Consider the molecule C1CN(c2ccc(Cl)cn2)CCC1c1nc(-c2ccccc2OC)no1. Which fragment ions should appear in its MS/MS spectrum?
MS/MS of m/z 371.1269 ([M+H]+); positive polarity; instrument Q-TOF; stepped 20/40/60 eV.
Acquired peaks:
141.0220 = 999
223.0640 = 739
371.1276 = 606
195.0690 = 353
167.0379 = 222
111.9956 = 184
193.0534 = 88
205.0535 = 83
129.0220 = 56
179.0380 = 45
131.0612 = 43
153.0224 = 31
